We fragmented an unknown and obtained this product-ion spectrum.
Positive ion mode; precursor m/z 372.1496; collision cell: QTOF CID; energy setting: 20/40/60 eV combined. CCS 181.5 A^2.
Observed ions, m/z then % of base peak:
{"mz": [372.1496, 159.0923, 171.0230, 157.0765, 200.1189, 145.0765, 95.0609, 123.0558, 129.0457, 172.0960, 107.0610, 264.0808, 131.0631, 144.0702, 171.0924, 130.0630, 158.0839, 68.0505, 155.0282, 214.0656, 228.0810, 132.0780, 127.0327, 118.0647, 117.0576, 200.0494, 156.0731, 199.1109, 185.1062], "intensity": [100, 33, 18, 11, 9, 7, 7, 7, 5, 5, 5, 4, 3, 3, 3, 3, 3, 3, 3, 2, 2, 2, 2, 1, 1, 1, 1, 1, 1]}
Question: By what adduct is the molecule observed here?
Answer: [M+H]+
Question: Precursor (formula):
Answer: C18H22N5O2S+
Question: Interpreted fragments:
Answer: 200.1189 C12H14N3+, 159.0923 C10H11N2+, 157.0765 C10H9N2+, 145.0765 C9H9N2+, 95.0609 C5H7N2+
Question: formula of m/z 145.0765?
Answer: C9H9N2+
Question: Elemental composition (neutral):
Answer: C18H21N5O2S
Question: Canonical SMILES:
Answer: c1(N2CCCN(S(=O)(=O)c3cnc4n3CCC4)CC2)ccccc1C#N
